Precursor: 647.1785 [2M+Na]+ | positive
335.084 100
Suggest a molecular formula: C14H17FN2O3S. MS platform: Bruker timsTOF Pro 2. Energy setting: 40 eV. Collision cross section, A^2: 243.3.
